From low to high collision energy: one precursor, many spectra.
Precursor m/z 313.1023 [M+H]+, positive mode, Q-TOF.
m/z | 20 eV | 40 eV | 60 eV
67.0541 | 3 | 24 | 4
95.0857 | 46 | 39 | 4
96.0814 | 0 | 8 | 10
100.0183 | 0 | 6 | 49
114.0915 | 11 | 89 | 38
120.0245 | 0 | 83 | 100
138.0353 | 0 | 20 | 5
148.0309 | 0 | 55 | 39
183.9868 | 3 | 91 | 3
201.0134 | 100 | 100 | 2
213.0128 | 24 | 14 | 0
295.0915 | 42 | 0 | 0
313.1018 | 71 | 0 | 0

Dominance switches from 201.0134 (C7H6FN2O2S+) to 120.0245 (C7H3FN+) across the collision energy range.
FRAGMENTS	295.0915 C14H16FN2O2S+; 213.0128 C8H6FN2O2S+; 201.0134 C7H6FN2O2S+; 183.9868 C7H3FNO2S+; 120.0245 C7H3FN+; 114.0915 C6H12NO+; 100.0183 C7H2N+; 95.0857 C7H11+
FORMULA	C14H17FN2O3S
SMILES	CC1CCC(CO)CN1S(=O)(=O)c1cccc(F)c1C#N
